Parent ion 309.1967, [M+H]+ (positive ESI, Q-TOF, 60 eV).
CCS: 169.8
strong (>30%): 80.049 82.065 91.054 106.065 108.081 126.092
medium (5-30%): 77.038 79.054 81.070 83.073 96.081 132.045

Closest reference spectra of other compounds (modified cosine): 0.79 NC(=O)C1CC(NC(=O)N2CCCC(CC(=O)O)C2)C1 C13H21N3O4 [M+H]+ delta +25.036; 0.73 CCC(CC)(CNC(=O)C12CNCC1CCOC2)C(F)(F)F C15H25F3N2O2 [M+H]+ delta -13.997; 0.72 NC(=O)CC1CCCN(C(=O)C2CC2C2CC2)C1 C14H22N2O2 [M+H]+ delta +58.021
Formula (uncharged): C20H24N2O
Major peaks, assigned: 126.092 C7H12NO+; 108.081 C7H10N+; 106.065 C7H8N+; 91.054 C7H7+; 80.049 C5H6N+
If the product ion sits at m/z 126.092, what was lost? C13H13N
Identify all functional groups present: amide; secondary amine; benzene ring; pyrrolidine
Elucidated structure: O=C(CCC1CCCN1)Nc1ccccc1Cc1ccccc1
